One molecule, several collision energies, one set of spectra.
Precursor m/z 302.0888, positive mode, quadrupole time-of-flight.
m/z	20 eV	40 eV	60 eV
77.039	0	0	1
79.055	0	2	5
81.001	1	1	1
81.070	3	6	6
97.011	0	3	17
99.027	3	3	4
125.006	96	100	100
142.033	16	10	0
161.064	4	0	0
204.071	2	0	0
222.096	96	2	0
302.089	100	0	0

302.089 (C13H20NO3S2+) dominates at low energy and 125.006 (C6H5OS+) at high energy.
1. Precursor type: [M+H]+
2. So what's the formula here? C13H19NO3S2
3. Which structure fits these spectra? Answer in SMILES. Cc1ccsc1C(=O)NC1CCCC(S(C)(=O)=O)C1
4. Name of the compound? N-(3-methanesulfonylcyclohexyl)-3-methylthiophene-2-carboxamide
